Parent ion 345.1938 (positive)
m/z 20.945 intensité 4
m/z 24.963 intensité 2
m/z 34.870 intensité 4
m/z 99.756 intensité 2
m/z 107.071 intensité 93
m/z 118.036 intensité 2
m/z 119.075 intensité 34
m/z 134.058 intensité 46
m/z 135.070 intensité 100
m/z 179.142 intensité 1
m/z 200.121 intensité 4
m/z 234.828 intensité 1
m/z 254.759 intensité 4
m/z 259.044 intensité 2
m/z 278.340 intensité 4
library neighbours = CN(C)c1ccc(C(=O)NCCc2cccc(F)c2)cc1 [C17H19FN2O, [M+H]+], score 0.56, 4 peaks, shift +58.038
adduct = [M+H]+
candidate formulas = C15H25FN4O4 (+1.6 ppm), C13H30F2N4S2 (-4.3 ppm), C18H24N4O3 (+4.9 ppm), C15H28ClF3N2O (+6.7 ppm); 41 CHNOPSFCl formulas within 10 ppm
formula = C18H24N4O3
fragments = 200.121 C12H14N3+, 135.070 C8H9NO+, 119.075 C8H9N+
smiles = COc1cccc(N2CCN(C(=O)NCc3c(C)noc3C)CC2)c1
instrument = Bruker timsTOF Pro 2
collision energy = 60 eV
ccs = 261.4
